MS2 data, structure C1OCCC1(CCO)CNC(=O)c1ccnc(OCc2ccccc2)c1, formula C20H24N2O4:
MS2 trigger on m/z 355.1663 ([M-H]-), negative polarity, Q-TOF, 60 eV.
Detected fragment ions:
93.0219:100 94.0297:8 110.0609:2 119.0250:3 146.0604:3 149.0357:8 184.0753:9
